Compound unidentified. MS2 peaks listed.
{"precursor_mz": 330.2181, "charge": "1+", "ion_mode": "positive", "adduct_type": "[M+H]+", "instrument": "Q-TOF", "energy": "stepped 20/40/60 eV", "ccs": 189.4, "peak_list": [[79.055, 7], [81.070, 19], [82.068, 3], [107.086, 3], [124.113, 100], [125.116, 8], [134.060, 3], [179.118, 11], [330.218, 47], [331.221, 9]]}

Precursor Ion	C19H28N3O2+
Formula	C19H27N3O2
Rdbe	8
Smiles	Cc1cc(NC(=O)C2CC3CCCCC3N2)ccc1C(=O)N(C)C
